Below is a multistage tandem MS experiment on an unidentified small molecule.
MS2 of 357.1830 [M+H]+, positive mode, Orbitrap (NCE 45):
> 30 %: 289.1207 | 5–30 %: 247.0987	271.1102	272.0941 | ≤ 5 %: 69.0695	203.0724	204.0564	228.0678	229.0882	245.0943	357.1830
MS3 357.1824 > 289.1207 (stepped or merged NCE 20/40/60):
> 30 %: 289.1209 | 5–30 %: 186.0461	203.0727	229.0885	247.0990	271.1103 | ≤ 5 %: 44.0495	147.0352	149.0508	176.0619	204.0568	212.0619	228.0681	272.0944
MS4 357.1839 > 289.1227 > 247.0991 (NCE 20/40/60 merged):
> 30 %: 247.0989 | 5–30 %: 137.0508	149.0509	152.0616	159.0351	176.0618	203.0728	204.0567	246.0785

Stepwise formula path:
C18H22FN6O+ -(C5H8)-> C13H14FN6O+ -(CH2N2)-> C12H12FN4O+
Which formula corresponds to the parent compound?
C18H21FN6O
Resolved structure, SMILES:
OCCNc1nc(NC2CCCC2)nc2c1cnn2-c1ccc(F)cc1
